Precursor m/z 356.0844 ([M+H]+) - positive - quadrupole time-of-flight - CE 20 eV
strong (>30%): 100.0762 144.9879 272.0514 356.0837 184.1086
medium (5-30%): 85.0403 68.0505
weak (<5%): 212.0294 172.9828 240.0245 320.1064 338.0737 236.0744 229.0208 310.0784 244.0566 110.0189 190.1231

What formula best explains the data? C15H18ClN3O3S. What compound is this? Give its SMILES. c1(C)nnc(C2CC(OC)CN2C(=O)C(C)c2ccc(Cl)s2)o1.
